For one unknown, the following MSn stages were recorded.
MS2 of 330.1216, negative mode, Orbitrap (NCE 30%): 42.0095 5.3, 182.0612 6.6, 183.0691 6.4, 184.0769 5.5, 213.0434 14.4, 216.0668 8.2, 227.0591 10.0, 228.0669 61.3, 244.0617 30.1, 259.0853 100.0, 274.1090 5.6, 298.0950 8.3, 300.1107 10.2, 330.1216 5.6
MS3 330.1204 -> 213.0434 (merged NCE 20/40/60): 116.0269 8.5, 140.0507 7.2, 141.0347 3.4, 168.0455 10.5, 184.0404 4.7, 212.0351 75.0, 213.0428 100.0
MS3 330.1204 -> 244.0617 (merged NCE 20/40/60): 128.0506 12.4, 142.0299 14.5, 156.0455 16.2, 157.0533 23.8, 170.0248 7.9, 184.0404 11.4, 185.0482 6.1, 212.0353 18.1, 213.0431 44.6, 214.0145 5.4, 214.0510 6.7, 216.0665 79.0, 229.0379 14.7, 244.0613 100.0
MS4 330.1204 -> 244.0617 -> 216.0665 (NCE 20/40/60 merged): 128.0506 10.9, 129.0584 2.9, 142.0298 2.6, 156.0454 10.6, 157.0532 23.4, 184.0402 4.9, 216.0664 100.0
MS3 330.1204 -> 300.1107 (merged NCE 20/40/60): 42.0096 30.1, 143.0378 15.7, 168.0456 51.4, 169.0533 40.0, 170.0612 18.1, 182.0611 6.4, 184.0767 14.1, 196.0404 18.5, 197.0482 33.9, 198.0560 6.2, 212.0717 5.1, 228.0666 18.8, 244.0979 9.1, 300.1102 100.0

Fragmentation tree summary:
C15H16N5O4- -(CH2O)-> C14H14N5O3-
adduct	[M-H]-
formula	C15H17N5O4
smiles	n1nnn2c1NC(C)=C(C(=O)OC)C2c1ccc(OC)cc1OC
